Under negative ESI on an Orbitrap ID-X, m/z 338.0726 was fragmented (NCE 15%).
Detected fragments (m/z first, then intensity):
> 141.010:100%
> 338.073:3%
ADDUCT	[M-H]-
CANDIDATE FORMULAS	C24H9N3 (+0.7 ppm), C15H18ClN3O2S (-2.8 ppm), C14H15FN3O4P (+4.3 ppm); 47 CHNOPSFCl formulas within 5 ppm
FORMULA	C15H18ClN3O2S
SMILES	O=C(CCCOc1ccc(Cl)cc1C)Nc1nnc(CC)s1
